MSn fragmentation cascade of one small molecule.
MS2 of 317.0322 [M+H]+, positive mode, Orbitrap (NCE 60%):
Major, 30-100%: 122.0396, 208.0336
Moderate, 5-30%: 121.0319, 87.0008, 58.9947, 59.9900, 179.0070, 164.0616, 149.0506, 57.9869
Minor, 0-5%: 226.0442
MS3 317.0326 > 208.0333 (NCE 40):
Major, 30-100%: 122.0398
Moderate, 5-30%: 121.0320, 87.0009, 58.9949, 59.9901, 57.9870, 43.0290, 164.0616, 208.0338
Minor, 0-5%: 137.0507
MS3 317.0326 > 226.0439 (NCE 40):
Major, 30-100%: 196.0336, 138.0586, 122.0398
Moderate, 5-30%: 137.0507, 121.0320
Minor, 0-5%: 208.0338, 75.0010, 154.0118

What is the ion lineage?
C14H10FN4S2+ -(C5H3NS)-> C9H7FN3S+
Chemical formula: C14H9FN4S2. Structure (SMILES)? Fc1ccc(-c2nnc3n2N=C(c2cccs2)CS3)cc1.
